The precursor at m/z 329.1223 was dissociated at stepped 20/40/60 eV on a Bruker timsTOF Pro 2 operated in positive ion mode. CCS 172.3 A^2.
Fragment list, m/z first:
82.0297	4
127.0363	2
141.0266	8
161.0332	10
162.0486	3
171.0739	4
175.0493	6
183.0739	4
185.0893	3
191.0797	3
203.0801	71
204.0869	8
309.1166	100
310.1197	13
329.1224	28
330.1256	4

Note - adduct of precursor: [M+H]+
Exact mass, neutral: 328.1147
Assign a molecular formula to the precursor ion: C14H16F3N4O2+
Write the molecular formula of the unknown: C14H15F3N4O2
IHD? 8
Which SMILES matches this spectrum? O=C(Cn1nc(C(F)(F)F)c2c1CCCC2)NCc1ccno1
